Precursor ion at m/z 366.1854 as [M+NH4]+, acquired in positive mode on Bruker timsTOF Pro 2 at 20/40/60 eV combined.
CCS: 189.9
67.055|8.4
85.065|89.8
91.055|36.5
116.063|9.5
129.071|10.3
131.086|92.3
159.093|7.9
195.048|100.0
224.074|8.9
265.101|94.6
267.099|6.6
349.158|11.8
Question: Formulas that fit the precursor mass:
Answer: C18H24N2O3S (+2.3 ppm), C23H21FO2 (-2.8 ppm), C16H26FO5P (+4.0 ppm), C16H21FN6S (-4.8 ppm); 66 CHNOPSFCl formulas within 10 ppm
Question: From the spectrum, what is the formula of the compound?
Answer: C18H24N2O3S
Question: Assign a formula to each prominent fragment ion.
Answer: 349.158 C18H25N2O3S+, 265.101 C13H17N2O2S+, 195.048 C10H11O2S+, 131.086 C10H11+, 129.071 C10H9+, 116.063 C9H8+, 91.055 C7H7+, 85.065 C5H9O+
Question: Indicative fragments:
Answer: 91.055 = benzyl/tropylium
Question: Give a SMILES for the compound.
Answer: N#CCCN(C1CCOCC1)S(=O)(=O)c1ccc2c(c1)CCCC2
